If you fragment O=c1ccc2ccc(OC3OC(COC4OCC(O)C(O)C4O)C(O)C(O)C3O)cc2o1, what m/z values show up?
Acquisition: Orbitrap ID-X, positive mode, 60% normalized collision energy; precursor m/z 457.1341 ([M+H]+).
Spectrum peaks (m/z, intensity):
{163.039, 100} {119.049, 8} {107.049, 7} {91.054, 4}
